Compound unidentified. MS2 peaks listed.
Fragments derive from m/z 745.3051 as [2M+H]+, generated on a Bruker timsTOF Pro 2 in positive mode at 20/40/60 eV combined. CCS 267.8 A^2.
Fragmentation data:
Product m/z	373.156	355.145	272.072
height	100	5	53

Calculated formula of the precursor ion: C40H43F2N4O8+. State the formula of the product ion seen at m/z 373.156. C20H22FN2O4+. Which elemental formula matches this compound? C20H21FN2O4. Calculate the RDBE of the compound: 11. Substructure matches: amide, alcohol, benzene ring, piperidine, aryl fluoride. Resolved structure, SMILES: O=C(COc1ccccc1F)Nc1cccc(C(=O)N2CCC(O)CC2)c1.
